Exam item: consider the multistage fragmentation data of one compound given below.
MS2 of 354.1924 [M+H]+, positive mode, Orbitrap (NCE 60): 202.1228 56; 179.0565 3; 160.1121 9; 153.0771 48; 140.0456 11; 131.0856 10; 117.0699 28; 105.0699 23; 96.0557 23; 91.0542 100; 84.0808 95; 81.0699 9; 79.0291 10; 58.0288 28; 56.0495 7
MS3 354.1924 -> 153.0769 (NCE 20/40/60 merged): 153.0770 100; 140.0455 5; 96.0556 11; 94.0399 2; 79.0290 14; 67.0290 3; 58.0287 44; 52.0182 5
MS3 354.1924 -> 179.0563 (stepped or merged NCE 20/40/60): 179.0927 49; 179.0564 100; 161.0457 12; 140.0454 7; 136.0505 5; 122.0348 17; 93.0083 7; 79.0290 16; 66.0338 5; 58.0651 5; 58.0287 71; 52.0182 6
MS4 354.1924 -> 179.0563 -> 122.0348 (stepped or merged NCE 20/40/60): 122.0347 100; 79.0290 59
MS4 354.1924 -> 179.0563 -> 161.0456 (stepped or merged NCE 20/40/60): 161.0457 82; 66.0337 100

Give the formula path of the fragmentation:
C19H24N5O2+ -(C13H15NO)-> C6H9N4O+
C19H24N5O2+ -(C12H17N)-> C7H7N4O2+ -(C2H3NO)-> C5H4N3O+
C19H24N5O2+ -(C12H17N)-> C7H7N4O2+ -(H2O)-> C7H5N4O+
formula: C19H23N5O2
smiles: CNC(=O)c1ccc(NC(=O)N2CCCC2(C)Cc2ccccc2)nn1
